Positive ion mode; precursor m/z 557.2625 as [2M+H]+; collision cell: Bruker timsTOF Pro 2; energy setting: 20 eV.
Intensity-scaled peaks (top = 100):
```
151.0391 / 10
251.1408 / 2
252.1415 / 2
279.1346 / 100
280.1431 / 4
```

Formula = C14H18N2O4
Smiles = COc1ccc(O)cc1C(=O)N1CCCNC(=O)C1C
